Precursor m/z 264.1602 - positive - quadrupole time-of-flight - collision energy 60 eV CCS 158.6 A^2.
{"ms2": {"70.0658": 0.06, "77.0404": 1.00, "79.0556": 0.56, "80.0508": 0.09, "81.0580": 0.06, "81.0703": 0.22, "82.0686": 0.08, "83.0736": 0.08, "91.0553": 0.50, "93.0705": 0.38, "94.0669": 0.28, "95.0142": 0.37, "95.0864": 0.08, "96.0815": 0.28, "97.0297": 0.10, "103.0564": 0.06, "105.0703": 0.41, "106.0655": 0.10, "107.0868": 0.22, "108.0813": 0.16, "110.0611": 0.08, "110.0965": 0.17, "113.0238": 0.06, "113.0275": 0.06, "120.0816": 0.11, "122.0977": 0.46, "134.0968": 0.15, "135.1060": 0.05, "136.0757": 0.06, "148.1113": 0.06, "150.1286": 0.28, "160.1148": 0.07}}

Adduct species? [M+H]+
Proposed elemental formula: C15H21NO3
What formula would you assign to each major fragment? 122.0977 C8H12N+; 105.0703 C8H9+; 91.0553 C7H7+; 79.0556 C6H7+; 77.0404 C6H5+
Structure, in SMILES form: O=C(O)C1(C(=O)N2CCCC3(CC=CCC3)C2)CC1
